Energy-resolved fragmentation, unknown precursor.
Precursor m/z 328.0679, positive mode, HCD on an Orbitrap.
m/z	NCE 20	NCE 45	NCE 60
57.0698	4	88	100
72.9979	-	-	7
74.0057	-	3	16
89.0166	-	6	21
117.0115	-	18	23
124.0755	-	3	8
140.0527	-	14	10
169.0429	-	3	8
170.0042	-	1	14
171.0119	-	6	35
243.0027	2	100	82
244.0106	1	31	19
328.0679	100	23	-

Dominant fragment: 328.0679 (C14H16ClFN3OS+) at low energy, 57.0698 (C4H9+) at high energy.
Question: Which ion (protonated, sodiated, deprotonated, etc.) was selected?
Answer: [M+H]+
Question: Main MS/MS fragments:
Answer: 244.0106 C9H8ClFN3S+; 140.0527 C7H10NS+; 57.0698 C4H9+
Question: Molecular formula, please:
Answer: C14H15ClFN3OS
Question: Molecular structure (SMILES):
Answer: CC(C)(C)C(=O)c1sc(Nc2ccc(F)c(Cl)c2)nc1N
